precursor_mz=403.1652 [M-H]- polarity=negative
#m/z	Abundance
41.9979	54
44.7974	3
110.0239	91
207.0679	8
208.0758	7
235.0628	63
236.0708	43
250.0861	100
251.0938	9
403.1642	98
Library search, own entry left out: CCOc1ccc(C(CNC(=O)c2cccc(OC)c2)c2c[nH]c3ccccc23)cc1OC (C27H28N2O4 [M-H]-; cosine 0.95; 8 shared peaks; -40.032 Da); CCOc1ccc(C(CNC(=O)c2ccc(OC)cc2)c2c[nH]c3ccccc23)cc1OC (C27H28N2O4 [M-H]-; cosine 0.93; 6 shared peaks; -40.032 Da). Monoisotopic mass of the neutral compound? 404.1736. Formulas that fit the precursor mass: C20H28F3O3P (-0.8 ppm), C15H23F3N8S (+1.6 ppm), C24H24N2O4 (-2.8 ppm), C14H27F3N4O4S (+4.9 ppm); 64 CHNOPSFCl formulas within 5 ppm. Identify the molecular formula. C24H24N2O4. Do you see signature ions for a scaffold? 41.9979 = cyanate. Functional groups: amide; methoxy; benzene ring; indole; furan. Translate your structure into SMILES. CCOc1ccc(C(CNC(=O)c2ccco2)c2c[nH]c3ccccc23)cc1OC. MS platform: Orbitrap ID-X. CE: stepped or merged NCE 20/30/60.
